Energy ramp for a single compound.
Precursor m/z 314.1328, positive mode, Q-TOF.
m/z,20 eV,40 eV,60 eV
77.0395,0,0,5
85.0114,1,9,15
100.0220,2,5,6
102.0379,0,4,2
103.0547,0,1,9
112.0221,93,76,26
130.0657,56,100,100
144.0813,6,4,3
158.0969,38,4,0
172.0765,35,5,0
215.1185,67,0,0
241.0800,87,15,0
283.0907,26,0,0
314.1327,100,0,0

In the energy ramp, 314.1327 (C17H20N3OS+) starts as the base peak and 130.0657 (C9H8N+) ends as it.
{"adduct": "[M+H]+", "formula": "C17H19N3OS", "smiles": "Cc1ncsc1CN(C)C(=O)CCc1c[nH]c2ccccc12", "name": "3-(1H-indol-3-yl)-N-methyl-N-[(4-methyl-1,3-thiazol-5-yl)methyl]propanamide"}
